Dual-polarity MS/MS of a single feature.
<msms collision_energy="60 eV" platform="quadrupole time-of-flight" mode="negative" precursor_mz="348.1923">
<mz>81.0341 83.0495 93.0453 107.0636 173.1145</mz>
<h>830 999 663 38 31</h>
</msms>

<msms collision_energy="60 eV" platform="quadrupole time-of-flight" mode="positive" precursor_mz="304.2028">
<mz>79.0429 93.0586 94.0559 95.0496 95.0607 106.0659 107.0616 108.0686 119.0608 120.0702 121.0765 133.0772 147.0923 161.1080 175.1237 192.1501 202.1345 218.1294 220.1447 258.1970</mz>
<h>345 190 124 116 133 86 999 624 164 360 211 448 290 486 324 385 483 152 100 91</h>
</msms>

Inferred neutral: 303.1941 from 348.1923 as [M+HCOO]-; 303.1955 from 304.2028 as [M+H]+
{"formula": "C17H25N3O2", "fragments": "from the [M+H]+ precursor, 202.1345 C12H16N3+, 161.1080 C10H13N2+, 133.0772 C8H9N2+, 108.0686 C6H8N2+, 107.0616 C6H7N2+", "smiles": "O=C(NCC1CCN(c2ccncc2)CC1)C1(O)CCCC1"}
